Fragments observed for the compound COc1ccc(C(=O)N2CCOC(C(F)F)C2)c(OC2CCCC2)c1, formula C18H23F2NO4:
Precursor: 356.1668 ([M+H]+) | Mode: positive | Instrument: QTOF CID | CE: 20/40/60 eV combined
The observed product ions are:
{95.050, 6.9}, {108.021, 2.3}, {151.040, 100.0}, {164.052, 4.5}, {219.102, 7.3}, {288.106, 91.9}, {356.167, 3.9}
